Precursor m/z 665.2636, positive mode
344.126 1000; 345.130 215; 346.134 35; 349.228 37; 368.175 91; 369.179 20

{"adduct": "[2M+Na]+", "formula": "C20H19NO3", "fragments": "344.126 C20H19NNaO3+", "instrument": "Bruker timsTOF Pro 2", "collision_energy": "20 eV", "ccs": "256.5"}
